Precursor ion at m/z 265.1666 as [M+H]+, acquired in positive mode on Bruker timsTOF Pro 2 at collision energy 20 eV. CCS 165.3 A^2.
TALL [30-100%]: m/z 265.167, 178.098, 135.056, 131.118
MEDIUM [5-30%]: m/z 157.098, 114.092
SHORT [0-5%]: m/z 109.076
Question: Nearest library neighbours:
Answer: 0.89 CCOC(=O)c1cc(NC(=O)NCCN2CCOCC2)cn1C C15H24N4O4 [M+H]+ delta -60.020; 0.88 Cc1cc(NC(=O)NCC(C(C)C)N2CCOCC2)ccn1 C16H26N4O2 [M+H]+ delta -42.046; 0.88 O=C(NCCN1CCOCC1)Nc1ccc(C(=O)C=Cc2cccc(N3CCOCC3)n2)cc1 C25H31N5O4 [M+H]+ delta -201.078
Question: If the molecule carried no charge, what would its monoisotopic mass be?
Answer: 264.1586
Question: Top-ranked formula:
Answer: C13H20N4O2
Question: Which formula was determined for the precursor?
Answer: C13H21N4O2+
Question: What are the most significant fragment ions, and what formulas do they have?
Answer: 178.098 C9H12N3O+; 157.098 C7H13N2O2+; 135.056 C7H7N2O+; 131.118 C6H15N2O+; 114.092 C6H12NO+; 109.076 C6H9N2+
Question: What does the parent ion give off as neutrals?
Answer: C4H9NO (morpholine) to 178.098
Question: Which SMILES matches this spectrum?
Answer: c1nccc(NC(=O)NCCN2CCOCC2)c1C
